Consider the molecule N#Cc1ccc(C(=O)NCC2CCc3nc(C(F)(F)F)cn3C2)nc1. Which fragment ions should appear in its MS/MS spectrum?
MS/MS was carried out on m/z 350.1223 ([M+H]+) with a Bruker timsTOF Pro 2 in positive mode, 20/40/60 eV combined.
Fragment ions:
(103.030 43.5),(131.025 18.2),(149.033 8.4),(163.064 13.1),(168.050 8.0),(181.074 11.3),(183.073 27.2),(200.082 6.0),(203.080 20.9),(246.085 10.9),(330.116 9.4),(350.123 100.0)
